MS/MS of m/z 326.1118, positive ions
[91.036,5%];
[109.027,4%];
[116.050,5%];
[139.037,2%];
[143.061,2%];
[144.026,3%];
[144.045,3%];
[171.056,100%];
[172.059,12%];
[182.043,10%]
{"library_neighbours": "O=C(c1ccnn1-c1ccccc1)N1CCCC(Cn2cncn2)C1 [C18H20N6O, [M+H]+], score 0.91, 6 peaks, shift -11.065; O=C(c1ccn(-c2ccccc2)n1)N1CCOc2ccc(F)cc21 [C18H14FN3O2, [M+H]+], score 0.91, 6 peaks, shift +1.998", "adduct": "[M+H]+", "neutral_mass": "325.1038", "candidate_formulas": "C15H14F3N3O2 (+2.2 ppm), C8H11F4N9O (+6.9 ppm), C14H16FN3O5 (-8.8 ppm), C13H13F6N3 (+9.7 ppm); 59 CHNOPSFCl formulas within 10 ppm", "formula": "C15H14F3N3O2", "fragments": "182.043 C6H7F3NO2+, 171.056 C10H7N2O+, 91.036 C4H5F2+", "smiles": "O=C(c1cnn(-c2ccccc2)c1)N1CCC(O)(C(F)(F)F)C1", "instrument": "Bruker timsTOF Pro 2", "collision_energy": "40 eV", "ccs": "173.6"}
